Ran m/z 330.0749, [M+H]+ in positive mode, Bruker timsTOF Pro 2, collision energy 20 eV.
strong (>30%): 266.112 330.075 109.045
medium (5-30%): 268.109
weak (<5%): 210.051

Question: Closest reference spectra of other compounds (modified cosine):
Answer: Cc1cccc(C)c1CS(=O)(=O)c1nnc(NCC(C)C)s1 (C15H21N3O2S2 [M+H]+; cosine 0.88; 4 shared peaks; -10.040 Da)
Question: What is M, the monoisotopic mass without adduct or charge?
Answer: 329.0668
Question: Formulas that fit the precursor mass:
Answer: C8H17ClF4N3O2P (-2.1 ppm), C13H16FN3O2S2 (+2.5 ppm), C9H16FN3O7S (-5.1 ppm), C21H7N5 (-7.7 ppm); 81 CHNOPSFCl formulas within 10 ppm
Question: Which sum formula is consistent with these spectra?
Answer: C13H16FN3O2S2
Question: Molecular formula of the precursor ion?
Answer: C13H17FN3O2S2+
Question: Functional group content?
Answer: sulfonamide, benzene ring, aryl fluoride
Question: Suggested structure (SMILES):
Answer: CC(C)(C)c1nnc(NS(=O)(=O)Cc2cccc(F)c2)s1
